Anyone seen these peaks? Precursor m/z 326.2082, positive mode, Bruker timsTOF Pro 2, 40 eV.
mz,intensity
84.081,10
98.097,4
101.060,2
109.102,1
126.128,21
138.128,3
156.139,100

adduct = [M+H]+
formula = C16H27N3O4
fragments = 156.139 C9H18NO+, 126.128 C8H16N+, 98.097 C6H12N+, 84.081 C5H10N+
smiles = COC1(c2nnc(CN3CC(C)(C)OC(C)(C)C3)o2)CCOC1
